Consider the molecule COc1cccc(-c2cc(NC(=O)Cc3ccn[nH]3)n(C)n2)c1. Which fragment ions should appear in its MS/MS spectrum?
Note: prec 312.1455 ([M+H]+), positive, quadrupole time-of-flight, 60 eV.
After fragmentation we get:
strong (>30%): 81.0448 [C4H5N2+] 146.0684 161.0952 172.0526 187.0747 189.0901 215.0692 [C11H9N3O2+]
medium (5-30%): 77.0391 [C6H5+] 83.0241 91.0545 [C7H7+] 117.0569 118.0655 119.0632 132.0674 158.0714 [C9H8N3+] 159.0790 160.0839 186.0666 [C10H8N3O+] 200.0457 204.1130 [C11H14N3O+]
